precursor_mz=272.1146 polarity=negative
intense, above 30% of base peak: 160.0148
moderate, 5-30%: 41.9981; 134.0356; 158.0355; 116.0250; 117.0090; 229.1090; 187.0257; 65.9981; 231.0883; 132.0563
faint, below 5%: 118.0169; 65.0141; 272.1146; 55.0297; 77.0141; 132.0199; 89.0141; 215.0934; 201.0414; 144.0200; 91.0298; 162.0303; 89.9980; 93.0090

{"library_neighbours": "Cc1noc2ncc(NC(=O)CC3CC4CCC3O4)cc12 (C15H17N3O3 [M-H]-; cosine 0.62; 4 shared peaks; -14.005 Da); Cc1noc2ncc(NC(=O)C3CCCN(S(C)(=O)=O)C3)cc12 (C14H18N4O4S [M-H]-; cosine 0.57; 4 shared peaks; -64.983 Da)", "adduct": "[M-H]-", "formula": "C13H15N5O2", "fragments": "231.0883 C11H11N4O2-, 187.0257 C8H3N4O2-, 158.0355 C8H4N3O-, 134.0356 C6H4N3O-, 117.0090 C6HN2O-, 116.0250 C6H2N3-, 65.9981 C3NO-, 41.9981 CNO-", "neutral_losses": "C2H3N (acetonitrile) to 231.0883", "smiles": "Cc1noc(-c2ccc(NC(=O)N3CCCC3)cn2)n1", "instrument": "Orbitrap ID-X", "collision_energy": "NCE 45"}
